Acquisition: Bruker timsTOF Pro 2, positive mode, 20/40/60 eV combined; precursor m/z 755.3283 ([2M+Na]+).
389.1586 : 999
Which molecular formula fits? C20H22N4O3
Which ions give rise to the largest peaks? 389.1586 C20H22N4NaO3+
